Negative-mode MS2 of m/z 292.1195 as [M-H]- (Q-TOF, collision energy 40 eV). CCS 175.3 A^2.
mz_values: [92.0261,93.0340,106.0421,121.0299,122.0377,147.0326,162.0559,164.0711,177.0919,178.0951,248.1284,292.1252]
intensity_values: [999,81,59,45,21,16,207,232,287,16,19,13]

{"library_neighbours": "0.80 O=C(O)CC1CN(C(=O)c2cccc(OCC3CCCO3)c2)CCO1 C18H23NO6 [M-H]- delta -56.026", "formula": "C15H19NO5", "smiles": "CC(NC(=O)c1cccc(OCC2CCCO2)c1)C(=O)O"}
